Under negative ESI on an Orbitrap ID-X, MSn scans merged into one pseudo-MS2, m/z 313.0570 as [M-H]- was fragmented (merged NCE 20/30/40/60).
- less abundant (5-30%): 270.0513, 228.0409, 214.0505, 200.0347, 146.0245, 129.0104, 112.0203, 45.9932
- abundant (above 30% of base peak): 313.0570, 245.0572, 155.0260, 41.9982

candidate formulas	C9H11ClN8O3 (0.0 ppm), C15H17ClFO2P (+1.3 ppm), C13H14O9 (+1.6 ppm), C14H10N4O5 (-2.7 ppm); 33 CHNOPSFCl formulas within 5 ppm
formula	C14H10N4O5
precursor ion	C14H9N4O5-
fragments	129.0104 C7HN2O-; 45.9932 NO2-; 41.9982 CNO-
